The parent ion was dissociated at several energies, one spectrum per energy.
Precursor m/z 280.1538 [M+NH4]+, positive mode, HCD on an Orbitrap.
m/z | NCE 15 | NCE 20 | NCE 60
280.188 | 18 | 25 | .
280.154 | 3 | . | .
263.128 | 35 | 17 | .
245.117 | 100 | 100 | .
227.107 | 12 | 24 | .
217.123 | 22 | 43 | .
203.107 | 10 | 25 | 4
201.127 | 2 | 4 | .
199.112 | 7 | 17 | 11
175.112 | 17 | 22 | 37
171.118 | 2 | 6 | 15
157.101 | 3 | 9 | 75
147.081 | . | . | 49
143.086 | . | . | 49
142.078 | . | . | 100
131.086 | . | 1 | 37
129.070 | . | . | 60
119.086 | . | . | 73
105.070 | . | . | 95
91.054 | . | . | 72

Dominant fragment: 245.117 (C15H17O3+) at low energy, 142.078 (C11H10+) at high energy.
Determine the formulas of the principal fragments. 263.128 C15H19O4+, 245.117 C15H17O3+, 227.107 C15H15O2+, 217.123 C14H17O2+, 203.107 C13H15O2+, 199.112 C14H15O+, 175.112 C12H15O+, 171.118 C13H15+
What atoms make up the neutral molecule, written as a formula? C15H18O4
Metabolite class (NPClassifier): Terpenoids; Sesquiterpenoids; Guaiane sesquiterpenoids
Library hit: Psilostachyin B
Tentative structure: C=C1C(=O)OC2C1CCC(C)=C1CCC(=O)OC12C
The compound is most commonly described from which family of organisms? Asteraceae
